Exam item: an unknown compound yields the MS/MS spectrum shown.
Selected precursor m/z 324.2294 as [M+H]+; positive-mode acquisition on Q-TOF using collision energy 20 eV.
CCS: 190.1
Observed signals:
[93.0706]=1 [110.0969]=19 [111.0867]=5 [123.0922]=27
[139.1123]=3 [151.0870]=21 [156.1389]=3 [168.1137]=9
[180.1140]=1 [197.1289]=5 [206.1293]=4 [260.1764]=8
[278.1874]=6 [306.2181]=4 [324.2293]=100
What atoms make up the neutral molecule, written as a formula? C17H29N3O3
Proposed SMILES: CCOC1CC(O)(CNC(=O)Cc2c(C)nn(C)c2C)C1(C)C
What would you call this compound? N-[(3-ethoxy-1-hydroxy-2,2-dimethylcyclobutyl)methyl]-2-(1,3,5-trimethyl-1H-pyrazol-4-yl)acetamide
